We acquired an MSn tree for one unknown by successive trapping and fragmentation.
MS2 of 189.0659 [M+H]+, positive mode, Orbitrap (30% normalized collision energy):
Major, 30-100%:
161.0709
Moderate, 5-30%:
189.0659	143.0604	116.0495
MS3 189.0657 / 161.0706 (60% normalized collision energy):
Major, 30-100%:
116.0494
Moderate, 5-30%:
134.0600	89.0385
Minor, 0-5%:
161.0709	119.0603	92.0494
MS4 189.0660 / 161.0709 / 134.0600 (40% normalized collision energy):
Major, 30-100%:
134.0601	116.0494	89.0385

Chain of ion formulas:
C10H9N2O2+, minus CO gives C9H9N2O+, minus CHN gives C8H8NO+
formula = C10H8N2O2
smiles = Nc1cc(C(=O)O)nc2ccccc12
